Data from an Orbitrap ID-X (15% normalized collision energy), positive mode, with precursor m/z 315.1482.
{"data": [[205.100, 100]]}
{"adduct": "[M+H]+", "formula": "C13H22N4O3S", "fragments": "205.100 C8H17N2O2S+", "smiles": "C1CN(S(=O)(=O)N(C)C)CCC1COc1ccc(C)nn1"}
